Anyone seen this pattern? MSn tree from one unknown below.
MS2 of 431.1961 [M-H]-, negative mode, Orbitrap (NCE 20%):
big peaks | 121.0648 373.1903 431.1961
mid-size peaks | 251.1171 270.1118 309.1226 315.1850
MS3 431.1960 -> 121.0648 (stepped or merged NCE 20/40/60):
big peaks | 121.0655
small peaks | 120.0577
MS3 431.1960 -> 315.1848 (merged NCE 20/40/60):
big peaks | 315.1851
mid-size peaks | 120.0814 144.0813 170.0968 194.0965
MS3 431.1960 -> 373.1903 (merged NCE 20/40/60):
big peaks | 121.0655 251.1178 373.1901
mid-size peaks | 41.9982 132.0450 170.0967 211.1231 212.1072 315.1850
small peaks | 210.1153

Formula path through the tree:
C26H27N2O4- -(C2H2O2)-> C24H25N2O2-
Question: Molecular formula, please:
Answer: C26H28N2O4
Question: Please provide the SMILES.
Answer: Cc1cccc(C)c1OCC(=O)Nc1cccc(NC(=O)COc2c(C)cccc2C)c1
